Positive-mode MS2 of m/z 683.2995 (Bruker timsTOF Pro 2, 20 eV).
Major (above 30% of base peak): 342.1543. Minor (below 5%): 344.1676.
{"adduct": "[2M+H]+", "formula": "C15H18F3N5O", "rdbe": "8"}
